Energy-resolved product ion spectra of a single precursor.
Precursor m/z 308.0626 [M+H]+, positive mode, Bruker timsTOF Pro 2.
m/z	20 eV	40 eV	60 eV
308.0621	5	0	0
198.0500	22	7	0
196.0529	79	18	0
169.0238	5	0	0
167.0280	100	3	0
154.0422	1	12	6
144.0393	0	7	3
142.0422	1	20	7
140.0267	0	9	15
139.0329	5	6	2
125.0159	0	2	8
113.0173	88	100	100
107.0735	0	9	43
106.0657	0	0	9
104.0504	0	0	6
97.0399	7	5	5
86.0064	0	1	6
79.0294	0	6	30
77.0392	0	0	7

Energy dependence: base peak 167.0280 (C7H7N2OS+) at low CE -> 113.0173 (C4H5N2S+) at high CE.
1. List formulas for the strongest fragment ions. 196.0529 C10H11ClNO+, 167.0280 C7H7N2OS+, 154.0422 C8H9ClN+, 142.0422 C7H9ClN+, 140.0267 C7H7ClN+, 113.0173 C4H5N2S+, 107.0735 C7H9N+, 79.0294 C4H3N2+
2. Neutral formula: C14H14ClN3OS
3. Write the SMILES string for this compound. Cc1ccc(NC(=O)CCSc2ncccn2)cc1Cl
